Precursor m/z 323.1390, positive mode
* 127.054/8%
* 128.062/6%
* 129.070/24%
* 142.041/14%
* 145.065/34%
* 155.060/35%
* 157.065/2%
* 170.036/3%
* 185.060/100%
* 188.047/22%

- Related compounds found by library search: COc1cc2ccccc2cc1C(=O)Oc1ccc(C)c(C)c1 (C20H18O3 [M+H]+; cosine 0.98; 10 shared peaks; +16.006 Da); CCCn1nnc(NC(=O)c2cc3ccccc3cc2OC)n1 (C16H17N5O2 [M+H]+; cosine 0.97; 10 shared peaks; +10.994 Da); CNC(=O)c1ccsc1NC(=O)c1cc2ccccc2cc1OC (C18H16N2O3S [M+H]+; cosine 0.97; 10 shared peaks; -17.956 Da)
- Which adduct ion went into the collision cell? [M+H]+
- Anyone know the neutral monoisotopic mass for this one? 322.1317
- Composition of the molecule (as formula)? C19H18N2O3
- Deduced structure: COc1cc2ccccc2cc1C(=O)Nc1onc2c1CCCC2
- Instrument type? Orbitrap ID-X
- Which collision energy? NCE 60
